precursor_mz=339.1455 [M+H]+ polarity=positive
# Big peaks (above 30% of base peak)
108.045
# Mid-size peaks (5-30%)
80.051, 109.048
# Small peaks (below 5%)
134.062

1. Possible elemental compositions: C18H18N4O3 (+1.0 ppm), C11H24ClN6O2P (-1.4 ppm), C11H15FN10O2 (+5.5 ppm), C18H21ClF2N2 (+6.2 ppm), C14H14N10O (+8.9 ppm); 56 CHNOPSFCl formulas within 10 ppm
2. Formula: C18H18N4O3
3. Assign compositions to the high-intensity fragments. 134.062 C8H8NO+; 108.045 C6H6NO+; 80.051 C5H6N+
4. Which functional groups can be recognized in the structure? amide; lactam; benzene ring; piperazine
5. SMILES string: Cc1[nH]ccc1C(=O)N1CCNC(=O)C1Cc1nc2ccccc2o1
6. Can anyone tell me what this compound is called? 3-[(1,3-benzoxazol-2-yl)methyl]-4-(2-methyl-1H-pyrrole-3-carbonyl)piperazin-2-one
7. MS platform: Bruker timsTOF Pro 2
8. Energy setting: 60 eV
9. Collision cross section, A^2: 179.4
